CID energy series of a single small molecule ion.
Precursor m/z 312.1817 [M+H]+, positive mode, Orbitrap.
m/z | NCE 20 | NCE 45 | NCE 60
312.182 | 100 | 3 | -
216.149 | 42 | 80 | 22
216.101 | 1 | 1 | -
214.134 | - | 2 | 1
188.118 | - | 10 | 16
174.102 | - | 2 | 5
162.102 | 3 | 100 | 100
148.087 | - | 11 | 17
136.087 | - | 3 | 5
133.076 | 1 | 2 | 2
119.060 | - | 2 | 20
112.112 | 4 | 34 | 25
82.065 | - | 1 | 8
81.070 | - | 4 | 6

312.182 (C17H22N5O+) rules the low-energy spectrum, and 162.102 (C9H12N3+) rules the high-energy one.
Write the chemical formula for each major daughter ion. 216.149 C13H18N3+, 188.118 C11H14N3+, 162.102 C9H12N3+, 148.087 C8H10N3+, 119.060 C7H7N2+
Q: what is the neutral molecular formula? C17H21N5O
Any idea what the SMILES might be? c1cnc(OCC2CCCN(c3ccnc(C4CC4)n3)C2)nc1
